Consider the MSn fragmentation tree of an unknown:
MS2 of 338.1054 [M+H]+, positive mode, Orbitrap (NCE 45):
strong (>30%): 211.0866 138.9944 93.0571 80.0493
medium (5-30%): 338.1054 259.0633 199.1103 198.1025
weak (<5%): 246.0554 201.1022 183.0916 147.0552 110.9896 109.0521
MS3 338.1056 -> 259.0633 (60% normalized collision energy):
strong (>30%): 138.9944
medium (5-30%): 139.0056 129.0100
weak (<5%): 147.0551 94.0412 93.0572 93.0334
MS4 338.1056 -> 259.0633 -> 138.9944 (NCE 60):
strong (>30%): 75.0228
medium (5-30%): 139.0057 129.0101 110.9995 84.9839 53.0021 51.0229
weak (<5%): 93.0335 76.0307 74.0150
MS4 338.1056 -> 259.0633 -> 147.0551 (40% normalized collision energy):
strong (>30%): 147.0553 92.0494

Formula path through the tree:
C19H17ClN3O+ -(C5H5N)-> C14H12ClN2O+ -(C7H8N2)-> C7H4ClO+
C19H17ClN3O+ -(C5H5N)-> C14H12ClN2O+ -(C6H5Cl)-> C8H7N2O+
Q: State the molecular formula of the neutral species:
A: C19H16ClN3O
Q: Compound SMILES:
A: O=C(Nc1cccc(NCc2ccncc2)c1)c1ccccc1Cl
